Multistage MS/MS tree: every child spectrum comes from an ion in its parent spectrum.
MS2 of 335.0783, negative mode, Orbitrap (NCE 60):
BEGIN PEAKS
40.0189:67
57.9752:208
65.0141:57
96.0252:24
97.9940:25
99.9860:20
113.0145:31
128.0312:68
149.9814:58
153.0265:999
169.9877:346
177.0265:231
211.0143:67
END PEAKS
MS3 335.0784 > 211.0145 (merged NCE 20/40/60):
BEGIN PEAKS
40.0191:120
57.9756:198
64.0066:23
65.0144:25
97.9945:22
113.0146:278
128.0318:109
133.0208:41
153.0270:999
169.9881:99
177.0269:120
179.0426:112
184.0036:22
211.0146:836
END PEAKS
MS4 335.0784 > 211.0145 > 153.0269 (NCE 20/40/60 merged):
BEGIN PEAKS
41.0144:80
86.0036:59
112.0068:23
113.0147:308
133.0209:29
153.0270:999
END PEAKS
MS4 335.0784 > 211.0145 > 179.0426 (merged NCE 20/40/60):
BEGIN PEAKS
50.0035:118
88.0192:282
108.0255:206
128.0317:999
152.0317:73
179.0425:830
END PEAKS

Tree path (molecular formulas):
C15H13F2N4OS- -(C6H8N2O)-> C9H5F2N2S- -(C2H2S)-> C7H3F2N2-
C15H13F2N4OS- -(C6H8N2O)-> C9H5F2N2S- -(S)-> C9H5F2N2-
- What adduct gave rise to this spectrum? [M-H]-
- Proposed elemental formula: C15H14F2N4OS
- Predicted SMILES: CC(C#N)CN(C)C(=O)c1csc(Nc2cc(F)cc(F)c2)n1
